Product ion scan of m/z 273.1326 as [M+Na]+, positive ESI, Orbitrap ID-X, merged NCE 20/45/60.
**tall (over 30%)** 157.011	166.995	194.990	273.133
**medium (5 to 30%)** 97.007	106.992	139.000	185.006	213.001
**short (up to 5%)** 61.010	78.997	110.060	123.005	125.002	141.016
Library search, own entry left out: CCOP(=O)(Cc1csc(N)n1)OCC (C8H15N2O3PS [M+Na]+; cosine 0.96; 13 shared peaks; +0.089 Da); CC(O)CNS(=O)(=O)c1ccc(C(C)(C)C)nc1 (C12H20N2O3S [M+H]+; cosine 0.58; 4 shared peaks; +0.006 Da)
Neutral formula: C12H18N4O2
Canonical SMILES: C1CCN(c2nnc(C)o2)CC1N1CCCC1=O
